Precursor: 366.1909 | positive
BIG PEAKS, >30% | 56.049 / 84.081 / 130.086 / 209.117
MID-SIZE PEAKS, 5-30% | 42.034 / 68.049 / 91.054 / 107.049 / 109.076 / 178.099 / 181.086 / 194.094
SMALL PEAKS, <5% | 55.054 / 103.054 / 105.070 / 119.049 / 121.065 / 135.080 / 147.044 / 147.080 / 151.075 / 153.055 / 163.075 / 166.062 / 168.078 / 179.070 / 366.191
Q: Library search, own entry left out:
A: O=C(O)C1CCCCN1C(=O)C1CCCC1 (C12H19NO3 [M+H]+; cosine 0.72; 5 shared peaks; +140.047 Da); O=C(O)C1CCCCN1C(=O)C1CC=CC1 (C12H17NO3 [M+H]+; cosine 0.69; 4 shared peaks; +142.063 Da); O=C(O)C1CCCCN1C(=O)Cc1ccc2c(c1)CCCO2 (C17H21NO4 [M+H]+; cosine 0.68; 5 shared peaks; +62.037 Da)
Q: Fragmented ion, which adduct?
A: [M+H]+
Q: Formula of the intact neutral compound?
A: C19H27NO6
Q: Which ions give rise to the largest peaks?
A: 130.086 C6H12NO2+, 84.081 C5H10N+, 56.049 C3H6N+
Q: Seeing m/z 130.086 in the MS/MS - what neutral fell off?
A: C13H16O4
Q: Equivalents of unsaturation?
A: 7
Q: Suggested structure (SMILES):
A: CCC(C(=O)N1CCCCC1C(=O)O)c1cc(OC)c(OC)c(OC)c1
Q: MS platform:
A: Orbitrap ID-X, MSn scans merged into one pseudo-MS2
Q: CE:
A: stepped or merged NCE 15/20/40/60
